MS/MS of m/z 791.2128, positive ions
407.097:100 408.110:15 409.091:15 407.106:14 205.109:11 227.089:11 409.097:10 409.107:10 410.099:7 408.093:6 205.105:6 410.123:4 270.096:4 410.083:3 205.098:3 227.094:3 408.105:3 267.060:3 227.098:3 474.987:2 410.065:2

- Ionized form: [2M+Na]+
- Best-fit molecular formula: C18H17ClN6O2
- Fragment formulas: 227.094 C12H11N4O+
- Functional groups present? amide, tertiary amine, benzene ring, piperazine, aryl chloride
- Identify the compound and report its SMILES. O=C(c1cnccn1)N1CCN(Cc2nc(-c3ccc(Cl)cc3)no2)CC1
- Which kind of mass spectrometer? Bruker timsTOF Pro 2
- Energy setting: 40 eV
- CCS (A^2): 253.9
